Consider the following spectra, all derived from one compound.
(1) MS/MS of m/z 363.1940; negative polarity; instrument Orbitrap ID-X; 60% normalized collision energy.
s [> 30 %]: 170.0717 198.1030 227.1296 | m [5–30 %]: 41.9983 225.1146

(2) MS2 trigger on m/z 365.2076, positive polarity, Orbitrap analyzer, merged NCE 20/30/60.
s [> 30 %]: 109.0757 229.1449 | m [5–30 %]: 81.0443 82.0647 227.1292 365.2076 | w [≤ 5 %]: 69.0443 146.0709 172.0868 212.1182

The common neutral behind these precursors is 364.2013 from 363.1940 as [M-H]-; 364.2003 from 365.2076 as [M+H]+.
1. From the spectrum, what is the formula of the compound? C20H24N6O
2. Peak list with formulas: from the [M+H]+ precursor, 229.1449 C13H17N4+, 227.1292 C13H15N4+, 212.1182 C13H14N3+, 109.0757 C6H9N2+, 82.0647 C5H8N+
3. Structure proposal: c1(C2CCN(C(=O)C(C)(C)c3cnc[nH]3)CC2)nc(-c2ccccc2)n[nH]1
